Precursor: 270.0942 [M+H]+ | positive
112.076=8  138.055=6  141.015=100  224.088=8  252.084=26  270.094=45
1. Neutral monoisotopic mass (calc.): 269.0863
2. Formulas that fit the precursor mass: C6H13F2N7OS (-0.4 ppm), C13H13F2NO3 (+2.1 ppm), C8H17ClFN5S (-3.0 ppm), C8H14ClF2N5O (+5.3 ppm), C6H16FN7S2 (-8.7 ppm); 22 CHNOPSFCl formulas within 10 ppm
3. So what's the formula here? C13H13F2NO3
4. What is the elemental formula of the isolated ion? C13H14F2NO3+
5. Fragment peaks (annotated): 252.084 C13H12F2NO2+, 224.088 C12H12F2NO+, 141.015 C7H3F2O+, 138.055 C7H8NO2+, 112.076 C6H10NO+
6. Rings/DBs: 7
7. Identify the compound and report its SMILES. CC1C(C(=O)O)CCN1C(=O)c1c(F)cccc1F
8. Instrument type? Bruker timsTOF Pro 2
9. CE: 20 eV
10. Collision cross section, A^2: 152.3
